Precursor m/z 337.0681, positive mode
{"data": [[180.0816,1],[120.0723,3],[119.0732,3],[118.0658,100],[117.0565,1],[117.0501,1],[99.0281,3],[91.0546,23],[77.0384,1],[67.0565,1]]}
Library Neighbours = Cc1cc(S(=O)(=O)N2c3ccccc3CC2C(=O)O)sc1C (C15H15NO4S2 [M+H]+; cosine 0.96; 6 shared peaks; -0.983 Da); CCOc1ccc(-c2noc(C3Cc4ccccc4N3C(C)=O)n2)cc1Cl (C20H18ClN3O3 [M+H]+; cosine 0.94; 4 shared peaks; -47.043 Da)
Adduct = [M+H]+
Neutral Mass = 336.0602
Candidate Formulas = C15H16N2O3S2 (+1.8 ppm), C9H14Cl2N8O2 (-2.5 ppm), C12H14F6O2S (-3.1 ppm), C15H13FN2O4S (+8.4 ppm); 113 CHNOPSFCl formulas within 10 ppm
Formula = C15H16N2O3S2
Diagnostic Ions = 91.0546 = benzyl/tropylium
Smiles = c1cccc2c1C(C(N)=O)CN2S(=O)(=O)c1ccc(CC)s1
Name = 1-[(5-ethylthiophen-2-yl)sulfonyl]-2,3-dihydro-1H-indole-3-carboxamide
Instrument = Bruker timsTOF Pro 2
Collision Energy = 60 eV
Ccs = 172.6
